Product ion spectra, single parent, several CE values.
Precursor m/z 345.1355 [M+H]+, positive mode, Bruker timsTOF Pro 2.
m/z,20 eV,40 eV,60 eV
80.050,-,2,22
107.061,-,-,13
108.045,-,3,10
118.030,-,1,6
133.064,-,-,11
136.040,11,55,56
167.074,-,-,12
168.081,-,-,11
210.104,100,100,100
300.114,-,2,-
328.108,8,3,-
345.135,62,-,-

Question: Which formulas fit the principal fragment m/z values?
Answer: 210.104 C13H12N3+, 136.040 C7H6NO2+, 108.045 C6H6NO+, 107.061 C6H7N2+, 80.050 C5H6N+
Question: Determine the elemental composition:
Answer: C20H16N4O2
Question: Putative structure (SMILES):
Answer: Cc1cc(=O)[nH]cc1C(=O)Nc1nc2ccccc2n1-c1ccccc1
Question: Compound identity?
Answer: 4-methyl-6-oxo-N-(1-phenyl-1H-1,3-benzodiazol-2-yl)-1,6-dihydropyridine-3-carboxamide
